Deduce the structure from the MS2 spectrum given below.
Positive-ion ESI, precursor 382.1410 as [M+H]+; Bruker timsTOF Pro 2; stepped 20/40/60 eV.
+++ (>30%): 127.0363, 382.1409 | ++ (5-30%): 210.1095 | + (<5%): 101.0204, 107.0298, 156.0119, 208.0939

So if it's [M+H]+, the molecule itself is 382.1410 - 1.0073 = 381.1337 Da.
112 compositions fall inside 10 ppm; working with C18H21F2N3O2S (+3.9 ppm; RDBE 9).
Key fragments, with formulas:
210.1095 C12H14F2N+, loss of C6H8N2O2S
156.0119 C6H6NO2S+, loss of C12H16F2N2
127.0363 C7H5F2+, loss of C11H17N3O2S
Match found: C18H21F2N3O2S / COCc1nc(C(=O)NC2CCN(Cc3ccc(F)c(F)c3)CC2)cs1
